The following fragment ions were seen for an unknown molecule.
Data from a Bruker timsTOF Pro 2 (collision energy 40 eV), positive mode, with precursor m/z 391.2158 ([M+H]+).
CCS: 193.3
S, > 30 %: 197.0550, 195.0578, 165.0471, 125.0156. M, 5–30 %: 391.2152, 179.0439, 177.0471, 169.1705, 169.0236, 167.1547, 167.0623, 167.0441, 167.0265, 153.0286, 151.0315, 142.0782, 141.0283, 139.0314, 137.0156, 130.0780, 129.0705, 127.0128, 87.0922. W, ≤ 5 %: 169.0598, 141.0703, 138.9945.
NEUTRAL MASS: 390.2074
DIAGNOSTIC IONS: 125.0156 = chlorobenzyl
FORMULA: C22H31ClN2O2
SMILES: C1CN(C(=O)C2(c3ccc(Cl)cc3)CCOCC2)CCN1C1CCCCC1
NAME: 1-[4-(4-chlorophenyl)oxane-4-carbonyl]-4-cyclohexylpiperazine
